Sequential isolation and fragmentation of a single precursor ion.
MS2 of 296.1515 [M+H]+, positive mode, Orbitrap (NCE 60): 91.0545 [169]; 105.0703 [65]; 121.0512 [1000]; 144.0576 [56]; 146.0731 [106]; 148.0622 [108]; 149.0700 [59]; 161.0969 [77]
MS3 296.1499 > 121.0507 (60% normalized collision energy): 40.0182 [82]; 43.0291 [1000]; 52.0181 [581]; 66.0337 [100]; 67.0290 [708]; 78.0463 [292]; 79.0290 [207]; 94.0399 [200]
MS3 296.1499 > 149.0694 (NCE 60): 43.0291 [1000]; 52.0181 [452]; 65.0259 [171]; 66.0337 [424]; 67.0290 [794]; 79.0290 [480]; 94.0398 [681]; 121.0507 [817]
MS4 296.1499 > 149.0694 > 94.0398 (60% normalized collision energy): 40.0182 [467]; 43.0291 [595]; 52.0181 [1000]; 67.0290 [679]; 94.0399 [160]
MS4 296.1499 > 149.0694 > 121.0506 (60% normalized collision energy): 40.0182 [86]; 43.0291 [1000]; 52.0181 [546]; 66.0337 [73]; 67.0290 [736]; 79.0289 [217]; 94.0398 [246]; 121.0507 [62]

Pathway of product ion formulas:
C16H18N5O+ -(C11H13NO)-> C5H5N4+
C16H18N5O+ -(C10H11O)-> C6H7N5+ -(CH2N)-> C5H5N4+
FORMULA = C16H17N5O
SMILES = COc1ccc(C2CCCN2c2ccc3nncn3n2)cc1
